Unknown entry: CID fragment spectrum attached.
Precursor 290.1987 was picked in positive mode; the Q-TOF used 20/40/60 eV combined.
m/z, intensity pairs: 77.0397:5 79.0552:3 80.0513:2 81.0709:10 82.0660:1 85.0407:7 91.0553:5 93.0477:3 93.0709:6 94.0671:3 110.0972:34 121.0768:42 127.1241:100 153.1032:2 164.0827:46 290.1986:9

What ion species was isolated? [M+H]+
Monoisotopic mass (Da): 289.1903
Report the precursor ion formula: C15H24N5O+
Proposed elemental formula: C15H23N5O
List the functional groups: primary amine, urea, pyrrolidine
Annotation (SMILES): Cc1cnc(CCNC(=O)N2CC(N)C3(CCC3)C2)cn1
Which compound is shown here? 8-amino-N-[2-(5-methylpyrazin-2-yl)ethyl]-6-azaspiro[3.4]octane-6-carboxamide
